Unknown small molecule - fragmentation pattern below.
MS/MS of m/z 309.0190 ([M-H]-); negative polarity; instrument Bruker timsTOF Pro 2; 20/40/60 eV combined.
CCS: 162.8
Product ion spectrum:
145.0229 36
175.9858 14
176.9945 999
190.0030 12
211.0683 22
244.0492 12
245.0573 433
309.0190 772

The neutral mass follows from [M-H]- as 309.0190 + 1.0073 = 310.0263 Da.
formula_candidates=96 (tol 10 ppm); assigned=C10H12F2N2O3S2; error=+1.7 ppm; rdbe=5
The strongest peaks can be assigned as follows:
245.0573 C10H11F2N2OS-, loss of sulfur dioxide (O2S)
176.9945 C5H3F2N2OS-, loss of C5H8O2S
145.0229 C5H3F2N2O-, loss of C5H8O2S2
Annotated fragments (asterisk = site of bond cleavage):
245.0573 *CC(C*)CCSc1nc(O)cc(C(F)F)n1
176.9945 *Sc1nc(O)cc(C(F)F)n1
145.0229 *c1nc(O)cc(C(F)F)n1
The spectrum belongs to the C10H12F2N2O3S2 compound O=S1(=O)CC(CCSc2nc(O)cc(C(F)F)n2)C1.
